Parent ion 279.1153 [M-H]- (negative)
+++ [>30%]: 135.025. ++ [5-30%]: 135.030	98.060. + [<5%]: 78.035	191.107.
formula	C14H17FN2O3
fragments	135.025 C8H4FO-, 98.060 C5H8NO-
smiles	NC(=O)C1(O)CCCN(C(=O)Cc2cccc(F)c2)C1
instrument	Bruker timsTOF Pro 2
collision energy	60 eV
ccs	165.0
